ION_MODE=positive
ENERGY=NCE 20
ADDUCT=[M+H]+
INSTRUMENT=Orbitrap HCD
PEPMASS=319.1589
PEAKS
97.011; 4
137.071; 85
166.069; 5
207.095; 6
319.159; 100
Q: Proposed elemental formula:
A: C16H22N4OS
Q: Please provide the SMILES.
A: Cc1nn(C)c(C)c1C(=O)NC1CCN(Cc2ccsc2)C1
